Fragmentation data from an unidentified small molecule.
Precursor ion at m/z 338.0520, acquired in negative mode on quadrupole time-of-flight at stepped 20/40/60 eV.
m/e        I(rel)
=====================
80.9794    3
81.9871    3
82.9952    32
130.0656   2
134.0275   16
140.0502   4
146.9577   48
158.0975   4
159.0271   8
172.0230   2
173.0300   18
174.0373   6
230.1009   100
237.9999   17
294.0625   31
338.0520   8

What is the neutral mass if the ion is [M-H]-? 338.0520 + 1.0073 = 339.0593 Da.
Considering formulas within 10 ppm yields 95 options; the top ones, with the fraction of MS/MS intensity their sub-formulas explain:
C9H18N5O3PS2 +1.2 ppm, 53%
C15H17NO4S2 -1.8 ppm, 85%
C10H17F4NO3S2 +2.0 ppm, 68%
C9H16F3NO7S -2.0 ppm, 77%
C13H17ClF2NO3P -2.9 ppm, 58%
Preferred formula C15H17NO4S2 -- -1.8 ppm, RDBE 8, strongest fragment support.
Peak-by-peak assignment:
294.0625 C14H16NO2S2-, loss of carbon dioxide (CO2)
237.9999 C10H8NO2S2-, loss of C5H8O2
146.9577 C4H3O2S2-, loss of C11H13NO2
134.0275 C4H8NO2S-, loss of C11H8O2S
82.9952 C4H3S-, loss of C11H13NO4S
Which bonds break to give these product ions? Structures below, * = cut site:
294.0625 *c1ccccc1N(CCCC)S(=O)(=O)c1ccsc1
237.9999 *c1ccccc1N(*)S(=O)(=O)c1ccsc1
146.9577 *S(=O)(=O)c1ccsc1
134.0275 *N(CCCC)S(*)(=O)=O
The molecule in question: 2-(N-butylthiophene-3-sulfonamido)benzoic acid (C15H17NO4S2), SMILES C(CCC)N(c1ccccc1C(=O)O)S(=O)(=O)c1ccsc1.
